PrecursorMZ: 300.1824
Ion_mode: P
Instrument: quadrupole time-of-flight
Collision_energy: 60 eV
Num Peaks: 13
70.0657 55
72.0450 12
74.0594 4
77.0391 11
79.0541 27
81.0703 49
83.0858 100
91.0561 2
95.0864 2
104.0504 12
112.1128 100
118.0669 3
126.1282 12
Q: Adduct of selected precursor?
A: [M+H]+
Q: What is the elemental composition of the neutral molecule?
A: C16H21N5O
Q: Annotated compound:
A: N-cyclohexyl-N-methyl-2-(5-phenyl-2H-1,2,3,4-tetrazol-2-yl)acetamide
Q: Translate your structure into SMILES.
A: CN(C(=O)Cn1nnc(-c2ccccc2)n1)C1CCCCC1
